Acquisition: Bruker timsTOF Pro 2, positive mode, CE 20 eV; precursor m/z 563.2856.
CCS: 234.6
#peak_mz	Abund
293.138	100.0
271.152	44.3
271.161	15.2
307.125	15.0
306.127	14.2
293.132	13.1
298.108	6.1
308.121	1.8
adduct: [2M+Na]+
formula: C15H18N4O
fragments: 293.138 C15H18N4NaO+
